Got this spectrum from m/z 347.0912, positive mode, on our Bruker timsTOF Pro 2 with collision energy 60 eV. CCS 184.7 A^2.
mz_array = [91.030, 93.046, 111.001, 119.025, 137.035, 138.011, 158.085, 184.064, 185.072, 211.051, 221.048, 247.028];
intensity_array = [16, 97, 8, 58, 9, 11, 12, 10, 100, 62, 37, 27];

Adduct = [M+H]+
Formula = C16H15ClN4O3
Smiles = O=C1CC(NC(=O)Nc2ccnc(Oc3ccccc3Cl)c2)CN1
